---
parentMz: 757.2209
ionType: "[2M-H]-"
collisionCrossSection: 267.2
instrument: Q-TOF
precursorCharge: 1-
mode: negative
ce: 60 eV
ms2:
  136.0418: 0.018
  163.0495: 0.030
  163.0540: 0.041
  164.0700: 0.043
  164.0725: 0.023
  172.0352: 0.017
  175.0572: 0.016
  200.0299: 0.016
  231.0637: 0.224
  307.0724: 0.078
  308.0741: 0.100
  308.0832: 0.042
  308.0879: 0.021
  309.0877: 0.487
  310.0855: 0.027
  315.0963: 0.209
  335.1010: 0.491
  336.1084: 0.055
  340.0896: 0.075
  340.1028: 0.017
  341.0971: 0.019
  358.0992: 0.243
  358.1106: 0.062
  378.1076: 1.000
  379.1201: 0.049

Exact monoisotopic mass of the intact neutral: 379.1144. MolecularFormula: C18H16F3N3O3. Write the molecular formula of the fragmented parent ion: C36H31F6N6O6-. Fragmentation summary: 378.1076 C18H15F3N3O3-, 335.1010 C17H14F3N2O2-. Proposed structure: Cc1cc(C(=O)N2CCNC(=O)C2c2ccc(C(F)(F)F)cc2)cc(O)n1.
